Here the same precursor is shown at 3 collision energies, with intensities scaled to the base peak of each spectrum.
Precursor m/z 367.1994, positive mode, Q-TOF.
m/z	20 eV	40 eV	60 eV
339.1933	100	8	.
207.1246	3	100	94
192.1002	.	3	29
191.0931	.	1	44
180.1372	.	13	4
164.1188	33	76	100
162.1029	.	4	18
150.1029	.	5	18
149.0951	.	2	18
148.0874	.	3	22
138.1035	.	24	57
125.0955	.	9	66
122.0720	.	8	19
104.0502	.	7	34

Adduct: [M+H]+
Fragments: 207.1246 C10H15N4O+, 191.0931 C9H11N4O+, 164.1188 C9H14N3+, 162.1029 C9H12N3+, 150.1029 C8H12N3+, 148.0874 C8H10N3+, 138.1035 C7H12N3+, 122.0720 C6H8N3+
Formula: C18H22N8O
Smiles: CC(C)c1nc2n(n1)CC(NC(=O)Cn1nnc(-c3ccccc3)n1)CC2
